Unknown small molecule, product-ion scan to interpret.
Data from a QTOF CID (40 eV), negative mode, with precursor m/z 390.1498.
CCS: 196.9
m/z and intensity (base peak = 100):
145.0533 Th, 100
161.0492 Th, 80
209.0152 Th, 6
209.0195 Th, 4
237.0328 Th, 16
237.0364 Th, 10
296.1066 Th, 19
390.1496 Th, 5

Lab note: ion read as [M-H]-, so M = 390.1498 + 1.0073 = 391.1571 Da.
formula_candidates=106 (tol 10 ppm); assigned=C19H25N3O4S; error=+1.3 ppm; rdbe=9
Annotated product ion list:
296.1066 C13H18N3O3S-, loss of C6H6O
237.0328 C10H9N2O3S-, loss of C9H15NO
209.0152 C9H7NO3S-, loss of C10H17N2O
145.0533 C9H7NO-, loss of C10H17N2O3S
Putative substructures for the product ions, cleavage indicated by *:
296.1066 *N(CCN(C)C)S(=O)(=O)c1ccc2c(c1)CCC(=O)N2
209.0152 *S(=O)(=O)c1ccc2c(c1)CCC(=O)N2
145.0533 *c1ccc2c(c1)CCC(=O)N2
Compound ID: N-[2-(dimethylamino)ethyl]-N-[(5-methylfuran-2-yl)methyl]-2-oxo-1,2,3,4-tetrahydroquinoline-6-sulfonamide; molecular formula C19H25N3O4S; SMILES Cc1ccc(CN(CCN(C)C)S(=O)(=O)c2ccc3c(c2)CCC(=O)N3)o1
